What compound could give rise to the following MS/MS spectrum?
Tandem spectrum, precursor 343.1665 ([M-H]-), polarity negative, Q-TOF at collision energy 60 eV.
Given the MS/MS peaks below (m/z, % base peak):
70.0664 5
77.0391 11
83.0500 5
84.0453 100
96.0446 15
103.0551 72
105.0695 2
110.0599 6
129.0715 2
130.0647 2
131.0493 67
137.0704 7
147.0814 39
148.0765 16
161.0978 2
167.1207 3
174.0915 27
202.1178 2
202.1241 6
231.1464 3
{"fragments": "131.0493 C9H7O-, 103.0551 C8H7-, 84.0453 C4H6NO-", "formula": "C19H24N2O4", "rdbe": "9", "groups": "carboxylic acid; amide; benzene ring; piperidine", "smiles": "O=C(CCc1ccccc1C(=O)O)NC1CCN(C(=O)C2CC2)CC1"}
